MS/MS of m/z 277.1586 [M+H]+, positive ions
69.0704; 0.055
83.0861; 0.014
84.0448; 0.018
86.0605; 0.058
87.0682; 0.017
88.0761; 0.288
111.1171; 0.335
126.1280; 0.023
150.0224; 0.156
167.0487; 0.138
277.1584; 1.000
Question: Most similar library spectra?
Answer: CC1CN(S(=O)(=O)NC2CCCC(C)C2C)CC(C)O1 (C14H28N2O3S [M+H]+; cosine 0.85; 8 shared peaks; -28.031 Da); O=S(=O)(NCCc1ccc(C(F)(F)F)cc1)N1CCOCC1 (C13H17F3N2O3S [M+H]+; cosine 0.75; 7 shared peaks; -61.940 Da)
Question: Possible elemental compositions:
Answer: C20H20O (-0.3 ppm), C12H22ClFN4 (-1.4 ppm), C12H24N2O3S (+2.0 ppm); 13 CHNOPSFCl formulas within 10 ppm
Question: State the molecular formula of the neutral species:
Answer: C12H24N2O3S
Question: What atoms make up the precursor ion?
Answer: C12H25N2O3S+
Question: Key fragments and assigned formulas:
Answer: 150.0224 C4H8NO3S+, 111.1171 C8H15+, 88.0761 C4H10NO+
Question: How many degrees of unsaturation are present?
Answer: 2
Question: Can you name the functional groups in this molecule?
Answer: sulfonamide, morpholine
Question: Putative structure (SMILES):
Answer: O=S(=O)(NCCC1CCCCC1)N1CCOCC1
Question: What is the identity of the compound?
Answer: N-(2-cyclohexylethyl)morpholine-4-sulfonamide
Question: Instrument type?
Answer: Bruker timsTOF Pro 2
Question: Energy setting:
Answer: 20 eV
Question: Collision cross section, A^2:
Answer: 165.3
